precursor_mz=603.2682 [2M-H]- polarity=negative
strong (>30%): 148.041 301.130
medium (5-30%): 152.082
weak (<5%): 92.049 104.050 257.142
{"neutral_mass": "302.1379", "formula": "C15H18N4O3", "precursor_ion": "C30H35N8O6-", "fragments": "301.130 C15H17N4O3-; 152.082 C7H10N3O-; 148.041 C8H6NO2-", "name": "2-{[1-(propan-2-yl)-1H-pyrazol-4-yl]formamido}-3-(pyridin-4-yl)propanoic acid", "smiles": "CC(C)n1cc(C(=O)NC(Cc2ccncc2)C(=O)O)cn1", "instrument": "Bruker timsTOF Pro 2", "collision_energy": "40 eV", "ccs": "238.3"}
